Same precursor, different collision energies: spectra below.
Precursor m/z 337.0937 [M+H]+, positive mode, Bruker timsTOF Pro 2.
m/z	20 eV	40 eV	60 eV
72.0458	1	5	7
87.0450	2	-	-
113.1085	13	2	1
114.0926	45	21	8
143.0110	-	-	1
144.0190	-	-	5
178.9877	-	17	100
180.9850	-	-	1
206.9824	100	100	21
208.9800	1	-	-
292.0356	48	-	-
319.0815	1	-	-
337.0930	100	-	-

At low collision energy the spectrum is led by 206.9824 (C8H3ClF3O+); at high energy, 178.9877 (C7H3ClF3+) takes over.
- Which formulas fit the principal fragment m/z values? 292.0356 C12H10ClF3NO2+, 206.9824 C8H3ClF3O+, 178.9877 C7H3ClF3+, 114.0926 C6H12NO+, 113.1085 C6H13N2+
- What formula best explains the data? C14H16ClF3N2O2
- State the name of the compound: 4-{[3-chloro-5-(trifluoromethyl)phenyl]formamido}-N,N-dimethylbutanamide
- Assigned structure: CN(C)C(=O)CCCNC(=O)c1cc(Cl)cc(C(F)(F)F)c1
